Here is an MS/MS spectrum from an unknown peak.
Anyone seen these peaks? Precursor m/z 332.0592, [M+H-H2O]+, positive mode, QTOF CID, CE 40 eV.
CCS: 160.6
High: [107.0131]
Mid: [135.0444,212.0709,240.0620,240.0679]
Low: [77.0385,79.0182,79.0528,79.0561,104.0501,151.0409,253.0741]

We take [M+H-H2O]+, so the intact neutral weighs 332.0592 + 17.0033 = 349.0625 Da.
Elemental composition C16H15NO6S (+1.4 ppm, RDBE 10), picked from 104 formulas within 10 ppm.
Sub-formulas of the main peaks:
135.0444 C8H7O2+, loss of C8H7NO3S
107.0131 C6H3O2+, loss of C10H11NO3S
79.0182 C5H3O+, loss of C11H11NO4S
77.0385 C6H5+, loss of C10H9NO5S; phenyl
Observed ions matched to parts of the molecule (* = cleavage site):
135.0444 *c1cccc2c1OCCO2
77.0385 *c1ccccc1*
Solution: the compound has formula C16H15NO6S and SMILES CN(c1ccccc1C(=O)O)S(=O)(=O)c1cccc2c1OCCO2.
